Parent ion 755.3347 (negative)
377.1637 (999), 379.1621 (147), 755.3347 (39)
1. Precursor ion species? [2M-H]-
2. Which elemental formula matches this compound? C20H27ClN2O3
3. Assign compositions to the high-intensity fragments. 377.1637 C20H26ClN2O3-
4. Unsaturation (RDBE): 8
5. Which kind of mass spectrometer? Bruker timsTOF Pro 2
6. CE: 20 eV
7. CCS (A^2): 275.8
